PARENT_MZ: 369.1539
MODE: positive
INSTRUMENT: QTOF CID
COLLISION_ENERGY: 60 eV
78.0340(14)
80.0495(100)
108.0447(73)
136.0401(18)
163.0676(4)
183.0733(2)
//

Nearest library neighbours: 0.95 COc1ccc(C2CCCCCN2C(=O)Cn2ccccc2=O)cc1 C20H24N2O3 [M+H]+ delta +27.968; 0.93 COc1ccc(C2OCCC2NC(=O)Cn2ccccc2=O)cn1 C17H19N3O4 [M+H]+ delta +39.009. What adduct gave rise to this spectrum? [M+H]+. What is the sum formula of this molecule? C17H19F3N4O2. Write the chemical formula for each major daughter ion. 136.0401 C7H6NO2+; 108.0447 C6H6NO+; 80.0495 C5H6N+; 78.0340 C5H4N+. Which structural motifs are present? amide, pyridine, imidazole, trifluoromethyl. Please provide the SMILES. CN(CC1CCc2nc(C(F)(F)F)cn2C1)C(=O)Cn1ccccc1=O.
